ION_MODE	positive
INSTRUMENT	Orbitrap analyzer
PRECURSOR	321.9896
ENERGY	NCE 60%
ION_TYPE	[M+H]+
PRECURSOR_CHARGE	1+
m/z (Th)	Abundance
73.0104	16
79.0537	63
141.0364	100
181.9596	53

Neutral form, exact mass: 320.9823. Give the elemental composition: C14H12BrNOS. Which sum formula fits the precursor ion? C14H13BrNOS+. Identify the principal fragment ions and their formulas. 79.0537 C6H7+. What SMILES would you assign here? S=c1nc(-c2ccc(Br)cc2)oc2c1CCCC2. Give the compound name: 2-(4-bromophenyl)-5,6,7,8-tetrahydro-4H-1,3-benzoxazine-4-thione.
